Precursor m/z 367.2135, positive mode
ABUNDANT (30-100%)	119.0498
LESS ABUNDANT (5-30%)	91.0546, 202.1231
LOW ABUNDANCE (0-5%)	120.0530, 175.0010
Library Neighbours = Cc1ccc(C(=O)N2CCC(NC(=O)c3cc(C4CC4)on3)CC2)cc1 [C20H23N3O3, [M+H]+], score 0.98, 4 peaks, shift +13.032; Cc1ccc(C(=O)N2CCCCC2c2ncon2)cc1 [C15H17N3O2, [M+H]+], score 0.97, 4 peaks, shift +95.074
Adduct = [M+H]+
Neutral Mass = 366.2056
Candidate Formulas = C21H26N4O2 (+1.8 ppm), C15H31ClN4O4 (+7.8 ppm), C16H24F2N8 (-8.1 ppm), C14H31N4O5P (+8.2 ppm); 42 CHNOPSFCl formulas within 10 ppm
Formula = C21H26N4O2
Fragments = 202.1231 C13H16NO+; 119.0498 C8H7O+; 91.0546 C7H7+
Rdbe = 11
Smiles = Cc1cc(CNC(=O)C2CCCCN2C(=O)c2ccccc2C)nc(C)n1
Instrument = Bruker timsTOF Pro 2
Collision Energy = 40 eV
Ccs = 186.6
